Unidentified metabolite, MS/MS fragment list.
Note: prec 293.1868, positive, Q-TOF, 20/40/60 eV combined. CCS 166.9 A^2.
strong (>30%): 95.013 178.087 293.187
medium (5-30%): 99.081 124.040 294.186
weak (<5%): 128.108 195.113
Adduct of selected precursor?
[M+H]+
MONOISOTOPIC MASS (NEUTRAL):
292.1787
Note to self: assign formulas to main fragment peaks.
178.087 C10H12NO2+, 124.040 C6H6NO2+, 95.013 C5H3O2+
What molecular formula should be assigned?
C16H24N2O3
Double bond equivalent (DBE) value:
6
Substructures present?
amide; secondary amine; piperidine; furan
Compound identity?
1-(furan-2-carbonyl)-N-[1-(oxolan-2-yl)ethyl]piperidin-4-amine
Molecular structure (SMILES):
CC(NC1CCN(C(=O)c2ccco2)CC1)C1CCCO1
